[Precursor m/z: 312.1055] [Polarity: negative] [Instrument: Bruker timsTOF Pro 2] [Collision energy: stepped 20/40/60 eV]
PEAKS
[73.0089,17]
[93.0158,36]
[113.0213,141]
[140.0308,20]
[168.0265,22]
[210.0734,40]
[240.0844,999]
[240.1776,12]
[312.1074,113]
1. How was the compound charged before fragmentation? [M-H]-
2. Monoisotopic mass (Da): 313.1126
3. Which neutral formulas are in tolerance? C15H17F2NO4 (+0.7 ppm), C11H16FN7OS (+2.1 ppm), C12H25Cl2N3S (-5.9 ppm), C9H20ClN5O5 (-8.0 ppm), C15H18ClF2N3 (-9.4 ppm); 40 CHNOPSFCl formulas within 10 ppm
4. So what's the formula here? C15H17F2NO4
5. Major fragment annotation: 240.0844 C12H12F2NO2-, 210.0734 C11H10F2NO-, 113.0213 C6H3F2-
6. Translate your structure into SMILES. OC(=O)CCN(Cc1ccc(F)c(F)c1)C(=O)C1CCCO1
